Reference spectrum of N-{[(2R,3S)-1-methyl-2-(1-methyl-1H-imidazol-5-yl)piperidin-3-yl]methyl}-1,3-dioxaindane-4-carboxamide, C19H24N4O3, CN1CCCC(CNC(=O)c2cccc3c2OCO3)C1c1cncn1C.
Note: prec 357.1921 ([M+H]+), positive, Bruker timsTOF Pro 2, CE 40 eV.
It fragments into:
83.0614 [13] C4H7N2+, 95.0631 [17], 110.0971 [100] C7H12N+, 135.0926 [15] C8H11N2+, 149.0238 [96] C8H5O3+, 161.1081 [15] C10H13N2+, 180.1503 [12] C10H18N3+, 326.1508 [12] C18H20N3O3+
